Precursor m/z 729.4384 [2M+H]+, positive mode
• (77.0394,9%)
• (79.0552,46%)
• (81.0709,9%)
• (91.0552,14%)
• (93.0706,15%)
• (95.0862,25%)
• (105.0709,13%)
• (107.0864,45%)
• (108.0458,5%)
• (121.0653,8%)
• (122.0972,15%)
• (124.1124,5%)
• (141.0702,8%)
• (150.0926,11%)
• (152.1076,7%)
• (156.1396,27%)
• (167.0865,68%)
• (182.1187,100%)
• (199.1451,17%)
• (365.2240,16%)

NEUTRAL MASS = 364.2151
FORMULA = C23H28N2O2
SMILES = COCC1(C2CCC2)CN(C(=O)NC2CC2c2ccc3ccccc3c2)C1
NAME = 3-cyclobutyl-3-(methoxymethyl)-N-[(1R,2S)-2-(naphthalen-2-yl)cyclopropyl]azetidine-1-carboxamide
INSTRUMENT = Bruker timsTOF Pro 2
COLLISION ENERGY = 60 eV
CCS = 279.0
